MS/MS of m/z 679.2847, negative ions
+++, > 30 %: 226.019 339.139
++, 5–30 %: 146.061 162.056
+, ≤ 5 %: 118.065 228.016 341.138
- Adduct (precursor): [2M-H]-
- Formula: C16H24N2O4S
- Determine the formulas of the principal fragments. 226.019 C9H8NO4S-; 162.056 C9H8NO2-; 146.061 C9H8NO-
- What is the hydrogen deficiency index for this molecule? 6
- Report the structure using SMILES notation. CN(C1CCCCC1)S(=O)(=O)Nc1cccc(CCC(=O)O)c1
- Instrument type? Bruker timsTOF Pro 2
- Which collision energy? 40 eV
- CCS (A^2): 243.2
